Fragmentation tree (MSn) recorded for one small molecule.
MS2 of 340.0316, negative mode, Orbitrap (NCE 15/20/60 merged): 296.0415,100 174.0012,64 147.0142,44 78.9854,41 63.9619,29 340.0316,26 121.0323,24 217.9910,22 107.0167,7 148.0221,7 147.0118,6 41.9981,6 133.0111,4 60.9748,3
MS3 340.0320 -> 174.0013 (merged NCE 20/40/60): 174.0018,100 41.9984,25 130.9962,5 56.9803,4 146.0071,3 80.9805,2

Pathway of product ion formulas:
C14H14NO5S2- -(C5H10O4S)-> C9H4NOS-
adduct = [M-H]-
formula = C14H15NO5S2
smiles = CC(C)S(=O)(=O)CC(=O)Nc1ccc2sc(C(=O)O)cc2c1
